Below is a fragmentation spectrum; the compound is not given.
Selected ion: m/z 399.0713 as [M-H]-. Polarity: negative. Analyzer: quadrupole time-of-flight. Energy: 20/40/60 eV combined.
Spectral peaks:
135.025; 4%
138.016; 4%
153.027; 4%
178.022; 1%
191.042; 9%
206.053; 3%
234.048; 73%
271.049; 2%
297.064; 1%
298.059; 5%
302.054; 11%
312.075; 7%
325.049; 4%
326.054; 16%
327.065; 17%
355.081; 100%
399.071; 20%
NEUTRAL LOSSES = CO2 (carbon dioxide) to 355.081
FORMULA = C19H11F3N4O3
SMILES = O=C(O)CCc1nc2cc(F)c(F)cc2c2nc(=O)c(-c3ccc(F)cc3)nn12
